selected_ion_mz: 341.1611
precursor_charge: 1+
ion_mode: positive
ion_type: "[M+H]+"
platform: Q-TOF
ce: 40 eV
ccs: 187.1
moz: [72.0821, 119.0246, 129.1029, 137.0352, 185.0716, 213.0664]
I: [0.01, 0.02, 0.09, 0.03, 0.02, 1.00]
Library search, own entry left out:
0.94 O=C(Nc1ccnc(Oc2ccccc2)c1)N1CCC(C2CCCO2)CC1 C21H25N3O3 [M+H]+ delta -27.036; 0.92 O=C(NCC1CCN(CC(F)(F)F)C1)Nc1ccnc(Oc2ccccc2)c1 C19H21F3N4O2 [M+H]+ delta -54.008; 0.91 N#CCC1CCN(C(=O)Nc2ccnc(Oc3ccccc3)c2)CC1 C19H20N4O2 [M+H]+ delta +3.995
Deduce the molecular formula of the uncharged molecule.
C18H20N4O3
Suggested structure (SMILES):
O=C(NCC(=O)N1CCCC1)Nc1ccnc(Oc2ccccc2)c1
